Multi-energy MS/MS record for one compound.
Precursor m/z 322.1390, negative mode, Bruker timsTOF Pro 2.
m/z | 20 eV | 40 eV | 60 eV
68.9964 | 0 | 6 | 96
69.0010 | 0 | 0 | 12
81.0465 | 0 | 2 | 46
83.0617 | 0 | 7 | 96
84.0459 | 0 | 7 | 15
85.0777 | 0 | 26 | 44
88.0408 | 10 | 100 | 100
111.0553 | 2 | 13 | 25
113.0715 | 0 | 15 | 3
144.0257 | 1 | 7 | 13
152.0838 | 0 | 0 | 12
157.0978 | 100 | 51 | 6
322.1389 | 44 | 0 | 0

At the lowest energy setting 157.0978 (C7H13N2O2-) is the base peak; at the highest, 88.0408 (C3H6NO2-) is.
1. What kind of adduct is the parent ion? [M-H]-
2. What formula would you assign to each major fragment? 157.0978 C7H13N2O2-, 113.0715 C5H9N2O-, 111.0553 C5H7N2O-, 88.0408 C3H6NO2-, 85.0777 C4H9N2-, 84.0459 C4H6NO-, 83.0617 C4H7N2-, 68.9964 CF3-
3. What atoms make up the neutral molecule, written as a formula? C13H20F3N3O3
4. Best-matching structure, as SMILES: CC(O)C(=O)N1CCN(C(=O)NC(C2CC2)C(F)(F)F)CC1
